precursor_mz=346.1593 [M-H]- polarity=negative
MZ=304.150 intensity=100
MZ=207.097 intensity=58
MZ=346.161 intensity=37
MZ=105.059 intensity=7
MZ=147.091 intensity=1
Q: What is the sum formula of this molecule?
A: C18H25N3O2S
Q: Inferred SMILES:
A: O=C(C)N1CCCC1C(=O)Nc1cccc(CN2CCSCC2)c1
Q: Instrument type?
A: Bruker timsTOF Pro 2
Q: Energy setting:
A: stepped 20/40/60 eV
Q: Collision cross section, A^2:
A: 193.8
